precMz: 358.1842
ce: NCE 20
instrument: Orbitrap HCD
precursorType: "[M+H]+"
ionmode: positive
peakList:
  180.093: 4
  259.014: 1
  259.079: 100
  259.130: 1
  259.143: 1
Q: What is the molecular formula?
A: C21H27NO2S
Q: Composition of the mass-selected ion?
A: C21H28NO2S+
Q: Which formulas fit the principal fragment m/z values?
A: 259.079 C15H15O2S+; 180.093 C14H12+
Q: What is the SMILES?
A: Cc1ccc(C(NC2CCCCC2)c2cccc(S(C)(=O)=O)c2)cc1
